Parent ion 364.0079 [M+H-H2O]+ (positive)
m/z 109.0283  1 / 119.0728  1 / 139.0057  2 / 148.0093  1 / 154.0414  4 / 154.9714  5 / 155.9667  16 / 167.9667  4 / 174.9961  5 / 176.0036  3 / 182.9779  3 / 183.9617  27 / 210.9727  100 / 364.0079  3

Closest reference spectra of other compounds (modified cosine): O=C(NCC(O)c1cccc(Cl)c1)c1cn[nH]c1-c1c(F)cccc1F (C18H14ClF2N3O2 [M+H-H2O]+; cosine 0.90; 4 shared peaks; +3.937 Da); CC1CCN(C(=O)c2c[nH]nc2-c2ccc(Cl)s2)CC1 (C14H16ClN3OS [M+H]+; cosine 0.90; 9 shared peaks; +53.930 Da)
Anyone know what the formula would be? C16H13Cl2N3O2S
What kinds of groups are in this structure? amide, alcohol, benzene ring, thiophene, pyrazole, aryl chloride
Resolved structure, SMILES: c1(Cl)ccc(-c2[nH]ncc2C(=O)NCC(O)c2cccc(Cl)c2)s1
Which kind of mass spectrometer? Orbitrap ID-X
CE: merged NCE 20/30/60
